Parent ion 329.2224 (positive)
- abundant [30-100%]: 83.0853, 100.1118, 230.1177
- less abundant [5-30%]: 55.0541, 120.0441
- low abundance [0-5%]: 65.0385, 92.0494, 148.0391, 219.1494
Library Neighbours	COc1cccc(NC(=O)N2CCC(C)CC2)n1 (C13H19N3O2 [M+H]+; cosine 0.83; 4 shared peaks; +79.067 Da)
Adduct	[M+H]+
Formula	C20H28N2O2
Fragments	230.1177 C14H16NO2+; 120.0441 C7H6NO+; 100.1118 C6H14N+; 83.0853 C6H11+; 55.0541 C4H7+
Rdbe	8
Smiles	CC1CCN(C(=O)c2ccccc2NC(=O)C2CCCCC2)CC1
Instrument	Orbitrap ID-X, MSn scans merged into one pseudo-MS2
Collision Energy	NCE 15/20/40/60 merged
